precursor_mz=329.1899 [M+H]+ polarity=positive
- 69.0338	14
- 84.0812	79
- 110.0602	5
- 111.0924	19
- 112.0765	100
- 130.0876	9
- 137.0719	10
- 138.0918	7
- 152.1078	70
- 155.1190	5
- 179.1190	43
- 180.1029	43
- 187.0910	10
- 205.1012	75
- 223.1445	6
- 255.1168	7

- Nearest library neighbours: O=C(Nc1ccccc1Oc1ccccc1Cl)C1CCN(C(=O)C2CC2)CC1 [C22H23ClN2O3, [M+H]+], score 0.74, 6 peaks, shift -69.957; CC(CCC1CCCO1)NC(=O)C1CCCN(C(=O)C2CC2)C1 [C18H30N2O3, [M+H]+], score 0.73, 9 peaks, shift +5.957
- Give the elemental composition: C16H28N2O3S
- Tentative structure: CC(C)(C)S(=O)CCNC(=O)C1CCCN(C(=O)C2CC2)C1
- Instrument: Bruker timsTOF Pro 2
- Collision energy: 40 eV
- Collision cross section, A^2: 173.1
